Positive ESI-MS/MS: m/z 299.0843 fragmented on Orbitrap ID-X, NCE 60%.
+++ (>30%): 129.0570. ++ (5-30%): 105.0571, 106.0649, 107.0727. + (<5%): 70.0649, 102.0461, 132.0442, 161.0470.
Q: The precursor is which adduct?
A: [M+H]+
Q: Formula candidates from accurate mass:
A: C16H14N2O2S (-1.9 ppm), C11H14F4N2OS (+2.4 ppm), C11H17F2O5P (-3.8 ppm), C8H13ClF2N6O2 (+4.6 ppm); 26 CHNOPSFCl formulas within 5 ppm
Q: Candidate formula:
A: C16H14N2O2S
Q: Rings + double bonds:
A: 11
Q: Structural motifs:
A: aniline nitrogen; sulfonamide; benzene ring; pyridine
Q: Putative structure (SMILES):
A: Cc1ccccc1NS(=O)(=O)c1cccc2ncccc12
